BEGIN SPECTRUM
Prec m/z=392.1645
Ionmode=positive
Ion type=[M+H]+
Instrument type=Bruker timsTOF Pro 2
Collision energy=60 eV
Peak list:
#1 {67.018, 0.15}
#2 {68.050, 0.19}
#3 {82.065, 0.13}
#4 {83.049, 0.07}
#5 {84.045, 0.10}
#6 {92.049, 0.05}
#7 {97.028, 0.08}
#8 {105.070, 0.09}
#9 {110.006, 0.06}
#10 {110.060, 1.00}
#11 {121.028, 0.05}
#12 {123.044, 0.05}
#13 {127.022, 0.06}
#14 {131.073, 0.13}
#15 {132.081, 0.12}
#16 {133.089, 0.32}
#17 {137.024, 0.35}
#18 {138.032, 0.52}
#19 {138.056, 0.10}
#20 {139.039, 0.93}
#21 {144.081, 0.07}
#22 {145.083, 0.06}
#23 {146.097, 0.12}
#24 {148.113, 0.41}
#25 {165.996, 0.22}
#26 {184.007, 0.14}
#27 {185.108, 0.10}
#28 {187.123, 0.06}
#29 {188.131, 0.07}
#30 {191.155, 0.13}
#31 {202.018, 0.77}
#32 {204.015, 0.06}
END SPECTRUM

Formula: C19H25N3O4S
Smiles: Cc1cccc(N2CCN(C(=O)c3c(C)oc(C)c3S(N)(=O)=O)CC2)c1C
